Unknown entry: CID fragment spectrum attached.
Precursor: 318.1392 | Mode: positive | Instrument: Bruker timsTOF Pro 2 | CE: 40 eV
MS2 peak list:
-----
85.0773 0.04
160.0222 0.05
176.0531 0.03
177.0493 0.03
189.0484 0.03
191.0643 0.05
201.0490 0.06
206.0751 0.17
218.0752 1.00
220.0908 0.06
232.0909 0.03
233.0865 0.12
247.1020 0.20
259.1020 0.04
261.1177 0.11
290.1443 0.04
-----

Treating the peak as [M+H]+ leaves a neutral of 318.1392 - 1.0073 = 317.1319 Da.
Elemental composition C15H19N5OS (+2.8 ppm, RDBE 9), picked from 39 formulas within 10 ppm.
Major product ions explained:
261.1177 C13H17N4S+, loss of C2H3NO
247.1020 C12H15N4S+, loss of C3H5NO
233.0865 C11H13N4S+, loss of C4H7NO
220.0908 C11H14N3S+, loss of C4H6N2O
218.0752 C11H12N3S+, loss of C4H8N2O
206.0751 C10H12N3S+, loss of C5H8N2O
201.0490 C11H9N2S+, loss of C4H11N3O
191.0643 C10H11N2S+, loss of C5H9N3O
85.0773 C4H9N2+, loss of C11H11N3OS
Matched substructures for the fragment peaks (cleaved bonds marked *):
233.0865 *N(*)Cc1nc(N)c2c3c(sc2n1)CCCC3
220.0908 *Cc1nc(N)c2c3c(sc2n1)CCCC3
218.0752 *Cc1nc(N)c2c3c(sc2n1)CCCC3
206.0751 *c1nc(N)c2c3c(sc2n1)CCCC3
Identification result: 4-({3-amino-8-thia-4,6-diazatricyclo[7.4.0.0,2,7]trideca-1(9),2,4,6-tetraen-5-yl}methyl)piperazin-2-one (C15H19N5OS) with SMILES c12sc3nc(CN4CCNC(=O)C4)nc(N)c3c1CCCC2.
